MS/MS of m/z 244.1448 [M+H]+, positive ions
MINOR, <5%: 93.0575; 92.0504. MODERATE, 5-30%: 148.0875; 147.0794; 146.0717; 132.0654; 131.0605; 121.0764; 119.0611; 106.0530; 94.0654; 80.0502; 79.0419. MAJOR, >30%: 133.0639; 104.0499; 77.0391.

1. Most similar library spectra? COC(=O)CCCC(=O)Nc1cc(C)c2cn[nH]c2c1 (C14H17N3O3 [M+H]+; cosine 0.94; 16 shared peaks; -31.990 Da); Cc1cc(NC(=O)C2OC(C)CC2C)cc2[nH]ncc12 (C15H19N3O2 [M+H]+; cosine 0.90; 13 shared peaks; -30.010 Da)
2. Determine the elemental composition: C14H17N3O
3. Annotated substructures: amide, benzene ring, pyrazole
4. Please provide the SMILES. Cc1cc(NC(=O)C2CC2(C)C)cc2[nH]ncc12
5. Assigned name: (1S)-2,2-dimethyl-N-(4-methyl-1H-indazol-6-yl)cyclopropane-1-carboxamide
6. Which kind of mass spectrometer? Bruker timsTOF Pro 2
7. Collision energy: 60 eV
8. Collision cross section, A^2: 167.3
